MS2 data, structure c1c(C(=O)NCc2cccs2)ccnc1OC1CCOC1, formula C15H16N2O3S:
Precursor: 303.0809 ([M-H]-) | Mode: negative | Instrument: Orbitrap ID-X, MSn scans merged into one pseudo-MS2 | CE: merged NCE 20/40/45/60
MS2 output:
strong (>30%): 94.0298 [C5H4NO-] 303.0810 [C15H15N2O3S-]
medium (5-30%): 41.0031 [C2HO-] 41.9982 [CNO-] 82.9956 [C4H3S-] 93.0215 [C5H3NO-]
weak (<5%): 138.0017 [C6H4NOS-]
